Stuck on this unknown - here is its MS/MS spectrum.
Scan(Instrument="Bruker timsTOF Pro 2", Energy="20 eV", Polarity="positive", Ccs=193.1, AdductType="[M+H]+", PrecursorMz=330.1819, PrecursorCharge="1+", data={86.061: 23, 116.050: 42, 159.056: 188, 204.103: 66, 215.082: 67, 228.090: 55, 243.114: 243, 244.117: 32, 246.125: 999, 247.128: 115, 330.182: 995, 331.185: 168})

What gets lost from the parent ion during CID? C4H9NO (morpholine) to 243.114. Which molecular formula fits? C18H23N3O3. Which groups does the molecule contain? methoxy, tertiary amine, benzene ring, morpholine. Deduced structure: COC1(c2noc(-c3ccc(CN4CCOCC4)cc3)n2)CCC1.
